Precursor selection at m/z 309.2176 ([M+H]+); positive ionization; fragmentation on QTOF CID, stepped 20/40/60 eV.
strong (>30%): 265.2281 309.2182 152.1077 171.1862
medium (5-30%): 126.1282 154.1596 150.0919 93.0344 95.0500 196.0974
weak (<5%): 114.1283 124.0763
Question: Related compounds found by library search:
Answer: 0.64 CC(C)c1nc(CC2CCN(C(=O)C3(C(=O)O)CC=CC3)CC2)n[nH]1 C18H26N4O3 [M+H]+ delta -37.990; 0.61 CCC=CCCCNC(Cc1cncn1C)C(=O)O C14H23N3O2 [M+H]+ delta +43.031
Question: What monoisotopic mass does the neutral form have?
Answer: 308.2100
Question: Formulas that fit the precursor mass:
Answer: C17H28N2O3 (+1.1 ppm), C10H28N8OS (-1.2 ppm), C11H29N6O2P (+4.4 ppm); 15 CHNOPSFCl formulas within 10 ppm
Question: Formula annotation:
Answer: C17H28N2O3
Question: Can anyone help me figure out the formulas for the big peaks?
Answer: 265.2281 C16H29N2O+, 171.1862 C10H23N2+, 154.1596 C10H20N+, 152.1077 C9H14NO+, 150.0919 C9H12NO+, 126.1282 C8H16N+, 95.0500 C6H7O+, 93.0344 C6H5O+
Question: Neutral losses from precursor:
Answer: CO2 (carbon dioxide) to 265.2281
Question: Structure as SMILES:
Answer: CC1CC(C)CN(CCCNC(=O)C2(C(=O)O)CC=CC2)C1
Question: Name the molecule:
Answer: 1-{[3-(3,5-dimethylpiperidin-1-yl)propyl]carbamoyl}cyclopent-3-ene-1-carboxylic acid
